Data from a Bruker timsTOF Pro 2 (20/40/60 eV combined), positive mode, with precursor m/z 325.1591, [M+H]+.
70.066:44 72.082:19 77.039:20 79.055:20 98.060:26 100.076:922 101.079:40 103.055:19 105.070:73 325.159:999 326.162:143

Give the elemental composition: C16H24N2O3S. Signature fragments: 100.076 = methylene-morpholinium, 77.039 = phenyl. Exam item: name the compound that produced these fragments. 4-{[1-(2-ethylbenzenesulfonyl)azetidin-3-yl]methyl}morpholine. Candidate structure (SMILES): CCc1ccccc1S(=O)(=O)N1CC(CN2CCOCC2)C1.
